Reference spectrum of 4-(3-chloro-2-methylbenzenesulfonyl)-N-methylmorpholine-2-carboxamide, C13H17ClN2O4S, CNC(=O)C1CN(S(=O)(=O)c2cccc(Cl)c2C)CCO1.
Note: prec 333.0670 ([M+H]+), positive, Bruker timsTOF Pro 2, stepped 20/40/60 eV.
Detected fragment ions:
70.0290(57)
82.0291(46)
84.0446(645)
86.0603(372)
89.0388(197)
96.0445(92)
98.9998(89)
113.0714(47)
125.0156(902)
126.0791(69)
127.0868(58)
172.9828(69)
274.0309(468)
333.0679(999)
CCS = 168.4
